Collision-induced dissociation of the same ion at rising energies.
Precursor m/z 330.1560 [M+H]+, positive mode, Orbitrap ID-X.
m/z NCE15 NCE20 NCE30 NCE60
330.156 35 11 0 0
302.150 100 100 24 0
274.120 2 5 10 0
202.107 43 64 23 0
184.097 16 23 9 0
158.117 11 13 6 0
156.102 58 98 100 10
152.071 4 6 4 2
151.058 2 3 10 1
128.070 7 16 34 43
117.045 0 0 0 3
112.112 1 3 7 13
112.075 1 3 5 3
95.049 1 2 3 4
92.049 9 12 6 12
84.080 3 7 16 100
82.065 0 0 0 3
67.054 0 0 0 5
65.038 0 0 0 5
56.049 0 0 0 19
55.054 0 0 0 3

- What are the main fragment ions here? 184.097 C9H14NO3+, 158.117 C8H16NO2+, 128.070 C6H10NO2+, 112.112 C7H14N+, 92.049 C6H6N+, 84.080 C5H10N+, 56.049 C3H6N+
- What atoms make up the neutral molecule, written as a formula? C16H19N5O3
- Which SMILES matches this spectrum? CCOC(=O)C1CCCN(C(=O)c2nnn(-c3ccccc3)n2)C1
